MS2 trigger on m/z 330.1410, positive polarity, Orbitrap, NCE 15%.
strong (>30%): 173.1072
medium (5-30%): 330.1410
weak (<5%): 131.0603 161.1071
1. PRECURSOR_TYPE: [M+H]+
2. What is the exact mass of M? 329.1340
3. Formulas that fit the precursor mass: C12H19N5O6 (+0.6 ppm), C18H17F2N3O (-0.7 ppm), C20H21ClFN (-2.8 ppm), C11H24ClN3O6 (-5.0 ppm); 26 CHNOPSFCl formulas within 5 ppm
4. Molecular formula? C18H17F2N3O
5. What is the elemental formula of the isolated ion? C18H18F2N3O+
6. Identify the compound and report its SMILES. CC(C)n1nc(CNC(=O)c2ccc(F)c(F)c2)c2ccccc21
7. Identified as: 3,4-DIFLUORO-N-{[1-(PROPAN-2-YL)-1H-INDAZOL-3-YL]METHYL}BENZAMIDE
